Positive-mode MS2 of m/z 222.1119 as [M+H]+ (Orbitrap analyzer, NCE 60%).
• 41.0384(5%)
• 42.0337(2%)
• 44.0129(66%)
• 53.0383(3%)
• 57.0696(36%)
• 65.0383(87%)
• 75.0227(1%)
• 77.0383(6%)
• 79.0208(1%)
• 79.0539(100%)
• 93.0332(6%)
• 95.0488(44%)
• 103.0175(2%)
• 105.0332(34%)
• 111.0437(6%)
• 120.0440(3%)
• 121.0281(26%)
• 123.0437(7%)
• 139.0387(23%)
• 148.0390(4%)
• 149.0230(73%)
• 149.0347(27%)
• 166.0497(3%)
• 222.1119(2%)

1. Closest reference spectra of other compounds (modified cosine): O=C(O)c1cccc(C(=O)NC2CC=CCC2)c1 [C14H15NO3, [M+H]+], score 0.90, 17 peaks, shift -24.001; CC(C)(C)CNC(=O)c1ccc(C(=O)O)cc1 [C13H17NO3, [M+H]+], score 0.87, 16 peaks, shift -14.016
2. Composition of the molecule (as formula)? C12H15NO3
3. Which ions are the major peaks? 149.0230 C8H5O3+, 79.0539 C6H7+, 44.0129 CH2NO+
4. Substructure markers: 105.0332 = benzoyl; 77.0383 = phenyl; 57.0696 = butyl cation
5. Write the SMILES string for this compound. CC(C)(C)NC(=O)c1ccc(C(=O)O)cc1
6. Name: 4-(tert-butylcarbamoyl)benzoic acid
